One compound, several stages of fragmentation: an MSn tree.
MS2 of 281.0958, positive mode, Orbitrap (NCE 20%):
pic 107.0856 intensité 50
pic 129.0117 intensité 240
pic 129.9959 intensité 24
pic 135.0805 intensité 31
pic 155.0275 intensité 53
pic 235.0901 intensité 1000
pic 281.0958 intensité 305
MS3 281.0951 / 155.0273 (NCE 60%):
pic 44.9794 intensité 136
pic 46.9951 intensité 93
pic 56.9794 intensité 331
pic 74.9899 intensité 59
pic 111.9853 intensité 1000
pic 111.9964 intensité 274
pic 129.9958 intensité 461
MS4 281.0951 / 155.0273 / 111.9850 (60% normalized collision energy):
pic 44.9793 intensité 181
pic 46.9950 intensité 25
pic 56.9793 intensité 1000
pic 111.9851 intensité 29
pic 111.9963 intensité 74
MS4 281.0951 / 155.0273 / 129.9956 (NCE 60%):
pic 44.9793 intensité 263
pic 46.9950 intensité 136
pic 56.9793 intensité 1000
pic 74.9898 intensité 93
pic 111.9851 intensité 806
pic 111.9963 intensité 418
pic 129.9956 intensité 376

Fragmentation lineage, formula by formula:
C13H17N2O3S+, minus C7H10O2 gives C6H7N2OS+, minus C2H5N gives C4H2NOS+
ADDUCT	[M+H]+
FORMULA	C13H16N2O3S
SMILES	O=C(O)C1CC2CCCCC2N1C(=O)c1cscn1
